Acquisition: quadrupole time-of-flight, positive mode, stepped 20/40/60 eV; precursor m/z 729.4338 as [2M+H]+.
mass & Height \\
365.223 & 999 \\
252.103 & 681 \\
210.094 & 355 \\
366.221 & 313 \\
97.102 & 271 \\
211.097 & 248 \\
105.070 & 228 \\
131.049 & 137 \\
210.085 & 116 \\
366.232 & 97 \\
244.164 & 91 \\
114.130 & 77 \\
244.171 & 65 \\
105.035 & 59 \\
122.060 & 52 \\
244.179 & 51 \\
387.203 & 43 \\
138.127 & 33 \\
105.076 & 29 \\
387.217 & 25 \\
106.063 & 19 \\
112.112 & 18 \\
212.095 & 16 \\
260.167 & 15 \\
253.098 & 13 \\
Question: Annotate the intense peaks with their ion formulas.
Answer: 365.223 C23H29N2O2+; 252.103 C16H14NO2+; 97.102 C7H13+
Question: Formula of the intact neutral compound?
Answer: C23H28N2O2
Question: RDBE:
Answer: 11
Question: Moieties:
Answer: amide; benzene ring
Question: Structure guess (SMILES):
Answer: O=C(CC(NC(=O)c1ccccc1)c1ccccc1)NC1CCCCCC1
Question: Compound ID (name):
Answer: N-cycloheptyl-3-phenyl-3-(phenylformamido)propanamide
